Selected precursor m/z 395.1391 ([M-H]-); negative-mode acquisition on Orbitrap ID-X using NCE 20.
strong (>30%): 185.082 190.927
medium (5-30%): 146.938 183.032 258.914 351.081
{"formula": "C20H21ClN6O", "smiles": "O=C(NCCn1nc(-c2cnccn2)cc1C1CC1)NCc1ccc(Cl)cc1"}
